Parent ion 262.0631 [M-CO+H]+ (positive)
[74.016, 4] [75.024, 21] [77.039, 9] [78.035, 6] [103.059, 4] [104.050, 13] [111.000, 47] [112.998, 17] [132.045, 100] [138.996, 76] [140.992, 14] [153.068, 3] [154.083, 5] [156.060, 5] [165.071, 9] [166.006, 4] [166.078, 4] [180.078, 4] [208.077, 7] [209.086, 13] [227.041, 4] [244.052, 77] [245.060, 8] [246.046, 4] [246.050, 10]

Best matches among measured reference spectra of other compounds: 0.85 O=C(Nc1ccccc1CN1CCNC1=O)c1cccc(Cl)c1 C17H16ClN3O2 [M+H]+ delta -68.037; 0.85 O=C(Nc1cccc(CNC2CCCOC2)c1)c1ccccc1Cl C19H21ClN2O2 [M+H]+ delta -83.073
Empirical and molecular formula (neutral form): C15H12ClNO3
Precursor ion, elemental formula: C14H13ClNO2+
Which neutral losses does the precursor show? H2O (water) to 244.052
Fingerprint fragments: 77.039 = phenyl
Which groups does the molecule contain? carboxylic acid; amide; benzene ring; aryl chloride
Predicted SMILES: O=C(O)Cc1cccc(NC(=O)c2ccccc2Cl)c1
Instrument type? Bruker timsTOF Pro 2
Energy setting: stepped 20/40/60 eV
Collision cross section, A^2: 156.6
